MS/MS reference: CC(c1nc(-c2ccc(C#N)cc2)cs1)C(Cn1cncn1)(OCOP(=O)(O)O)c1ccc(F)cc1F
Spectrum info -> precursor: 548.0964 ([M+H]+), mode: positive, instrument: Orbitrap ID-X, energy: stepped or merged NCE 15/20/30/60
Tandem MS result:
m, 5-30%: 116.0494,127.0353,130.0860,151.0212,159.0137,165.0511,187.0324 [C10H7N2S+],199.0325 [C11H7N2S+],200.0402,224.0398,227.0634,331.0700 [C20H12FN2S+],336.0527,420.1085 [C22H16F2N5S+]
s, 30-100%: 84.0806,147.1123,160.0215 [C9H6NS+],213.0481 [C12H9N2S+],351.0755,450.1189 [C23H18F2N5OS+]
